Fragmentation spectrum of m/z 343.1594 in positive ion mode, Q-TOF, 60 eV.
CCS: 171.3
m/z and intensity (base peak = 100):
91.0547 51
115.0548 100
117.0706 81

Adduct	[M+H]+
Formula	C18H22N4OS
Smiles	Cc1nsc(N2CCCN(C(=O)C3(c4ccccc4)CC3)CC2)n1
